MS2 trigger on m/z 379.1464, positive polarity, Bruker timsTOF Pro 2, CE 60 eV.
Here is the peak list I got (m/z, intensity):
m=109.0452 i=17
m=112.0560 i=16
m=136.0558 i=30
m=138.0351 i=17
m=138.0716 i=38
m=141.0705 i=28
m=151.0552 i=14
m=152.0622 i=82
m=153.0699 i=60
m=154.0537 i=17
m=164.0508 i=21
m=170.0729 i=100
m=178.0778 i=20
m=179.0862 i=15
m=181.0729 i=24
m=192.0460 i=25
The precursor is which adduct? [M+H]+. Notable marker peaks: 109.0452 = fluorobenzyl. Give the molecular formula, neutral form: C22H19FN2O3. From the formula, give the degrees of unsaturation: 14. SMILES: CC(Oc1ccc(-c2ccccc2)cc1)C(=O)Nc1ccc(F)c(C(N)=O)c1.
